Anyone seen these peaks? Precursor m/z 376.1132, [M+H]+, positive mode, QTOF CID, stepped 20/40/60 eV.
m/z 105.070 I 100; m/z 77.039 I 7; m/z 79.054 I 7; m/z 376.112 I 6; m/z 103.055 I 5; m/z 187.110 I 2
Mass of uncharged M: 375.1053
Possible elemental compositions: C9H18F5N3O7 (-1.5 ppm), C18H18FN3O3S (+1.7 ppm), C18H18F5NS (-5.6 ppm), C13H22ClF3N3O2P (-8.3 ppm); 121 CHNOPSFCl formulas within 10 ppm
Deduce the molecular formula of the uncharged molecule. C18H18FN3O3S
Peak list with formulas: 105.070 C8H9+; 103.055 C8H7+; 79.054 C6H7+; 77.039 C6H5+
SMILES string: COc1cc(S(=O)(=O)Nc2ccnn2Cc2cccc(C)c2)ccc1F
